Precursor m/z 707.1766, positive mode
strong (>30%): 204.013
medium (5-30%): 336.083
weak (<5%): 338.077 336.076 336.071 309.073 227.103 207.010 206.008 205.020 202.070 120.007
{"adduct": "[2M+H]+", "formula": "C18H15N3O3S", "precursor_ion": "C36H31N6O6S2+", "name": "N-[4-(carbamoylmethyl)phenyl]-2-oxo-6-(thiophen-2-yl)-1,2-dihydropyridine-3-carboxamide", "smiles": "NC(=O)Cc1ccc(NC(=O)c2ccc(-c3cccs3)[nH]c2=O)cc1", "instrument": "Bruker timsTOF Pro 2", "collision_energy": "60 eV", "ccs": "258.7"}
